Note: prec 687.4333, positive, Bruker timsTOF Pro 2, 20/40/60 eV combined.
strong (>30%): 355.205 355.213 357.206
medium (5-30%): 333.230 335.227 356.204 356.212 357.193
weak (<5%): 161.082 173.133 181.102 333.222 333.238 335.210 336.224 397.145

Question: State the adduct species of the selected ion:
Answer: [2M+Na]+
Question: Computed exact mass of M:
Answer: 332.2212
Question: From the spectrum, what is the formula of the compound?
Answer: C18H28N4O2
Question: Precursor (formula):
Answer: C36H56N8NaO4+
Question: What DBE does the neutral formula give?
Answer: 7
Question: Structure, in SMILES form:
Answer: CCc1c(NC(=O)C2CCCN2C(=O)C2CC2)cnn1CC(C)C
